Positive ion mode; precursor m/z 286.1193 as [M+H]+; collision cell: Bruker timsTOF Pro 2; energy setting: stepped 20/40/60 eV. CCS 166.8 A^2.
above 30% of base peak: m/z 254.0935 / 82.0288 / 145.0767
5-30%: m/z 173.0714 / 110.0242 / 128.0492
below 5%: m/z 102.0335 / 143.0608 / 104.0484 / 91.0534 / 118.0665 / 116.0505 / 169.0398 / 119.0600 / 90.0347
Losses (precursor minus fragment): CH4O (methanol) to 254.0935. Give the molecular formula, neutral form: C15H15N3O3. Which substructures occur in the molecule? amide, methoxy, nitrile, benzene ring. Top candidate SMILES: COCCN(C(=O)c1cc(C)no1)c1ccc(C#N)cc1. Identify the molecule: N-(4-cyanophenyl)-N-(2-methoxyethyl)-3-methyl-1,2-oxazole-5-carboxamide.
